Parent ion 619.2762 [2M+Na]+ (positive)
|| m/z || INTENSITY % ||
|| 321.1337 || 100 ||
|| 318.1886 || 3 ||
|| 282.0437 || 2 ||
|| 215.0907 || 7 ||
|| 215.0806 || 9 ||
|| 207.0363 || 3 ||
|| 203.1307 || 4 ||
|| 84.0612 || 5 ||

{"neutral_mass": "298.1430", "formula": "C16H18N4O2", "fragments": "215.0907 C9H12N4NaO+", "smiles": "O=C(C1CCc2ccccc2O1)N1CCC(c2nnc[nH]2)C1", "instrument": "Bruker timsTOF Pro 2", "collision_energy": "60 eV", "ccs": "248.0"}
